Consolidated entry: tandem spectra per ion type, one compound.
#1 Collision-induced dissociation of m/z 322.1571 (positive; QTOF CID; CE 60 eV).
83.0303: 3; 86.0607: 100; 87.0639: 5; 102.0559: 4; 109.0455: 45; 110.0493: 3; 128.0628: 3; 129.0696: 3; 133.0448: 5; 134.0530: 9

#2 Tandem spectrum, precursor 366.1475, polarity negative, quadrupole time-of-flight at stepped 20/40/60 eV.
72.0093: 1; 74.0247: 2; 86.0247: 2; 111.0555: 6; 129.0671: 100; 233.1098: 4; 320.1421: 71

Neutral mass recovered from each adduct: 321.1498 from 322.1571 as [M+H]+, 321.1493 from 366.1475 as [M+HCOO]-.
formula	C16H20FN3O3
fragments	from the [M+HCOO]- precursor, 320.1421 C16H19FN3O3-, 233.1098 C13H14FN2O-, 129.0671 C5H9N2O2-, 111.0555 C5H7N2O-
smiles	NC(=O)C1CN(C(=O)NC2CC(c3cccc(F)c3)C2)CCO1
